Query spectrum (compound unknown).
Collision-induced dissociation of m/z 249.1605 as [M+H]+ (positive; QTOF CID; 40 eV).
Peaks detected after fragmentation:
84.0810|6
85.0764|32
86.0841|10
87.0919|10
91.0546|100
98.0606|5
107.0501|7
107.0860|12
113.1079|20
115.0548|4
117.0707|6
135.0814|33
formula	C14H20N2O2
groups	amide, secondary amine, benzene ring, piperazine
smiles	Cc1ccccc1OC(C)C(=O)N1CCNCC1
